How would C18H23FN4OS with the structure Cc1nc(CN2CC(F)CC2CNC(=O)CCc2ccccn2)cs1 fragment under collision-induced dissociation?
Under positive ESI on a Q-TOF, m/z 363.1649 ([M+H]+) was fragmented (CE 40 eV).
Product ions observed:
(70.996 0.02), (106.065 0.22), (112.022 0.13), (134.061 1.00), (213.086 0.04)
